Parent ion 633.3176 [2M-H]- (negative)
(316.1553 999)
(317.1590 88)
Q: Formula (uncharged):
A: C18H23NO4
Q: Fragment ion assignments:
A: 316.1553 C18H22NO4-
Q: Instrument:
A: Bruker timsTOF Pro 2
Q: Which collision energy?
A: 20 eV
Q: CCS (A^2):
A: 264.8
